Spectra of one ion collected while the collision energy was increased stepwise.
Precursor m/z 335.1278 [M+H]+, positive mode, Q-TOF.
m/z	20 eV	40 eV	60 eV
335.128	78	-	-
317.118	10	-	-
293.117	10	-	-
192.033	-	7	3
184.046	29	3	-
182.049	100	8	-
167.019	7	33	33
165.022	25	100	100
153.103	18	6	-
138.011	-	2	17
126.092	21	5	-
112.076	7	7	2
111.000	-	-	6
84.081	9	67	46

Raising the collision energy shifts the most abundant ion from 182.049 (C8H9ClN3+) to 165.022 (C8H6ClN2+).
FRAGMENTS: 317.118 C16H18ClN4O+; 293.117 C14H18ClN4O+; 182.049 C8H9ClN3+; 165.022 C8H6ClN2+; 153.103 C8H13N2O+; 126.092 C7H12NO+; 84.081 C5H10N+
FORMULA: C16H19ClN4O2
SMILES: C=C(C)CC(NC(C)=O)C(=O)NCc1nc2cc(Cl)ccc2[nH]1
